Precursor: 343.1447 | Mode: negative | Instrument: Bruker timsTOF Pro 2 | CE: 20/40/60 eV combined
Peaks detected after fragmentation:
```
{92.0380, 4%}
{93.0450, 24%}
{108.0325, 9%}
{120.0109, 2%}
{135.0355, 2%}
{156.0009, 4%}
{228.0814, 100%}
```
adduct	[M-H]-
candidate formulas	C14H24N4O4S (+0.4 ppm), C16H25ClF4O (-3.0 ppm), C9H19F3N8O3 (-3.6 ppm), C10H26ClN6O3P (+7.9 ppm); 60 CHNOPSFCl formulas within 10 ppm
formula	C14H24N4O4S
fragments	228.0814 C9H14N3O2S-, 93.0450 C5H5N2-, 92.0380 C5H4N2-
smiles	CCC(CO)NC(=O)Nc1ccc(S(=O)(=O)NC(C)(C)C)cn1
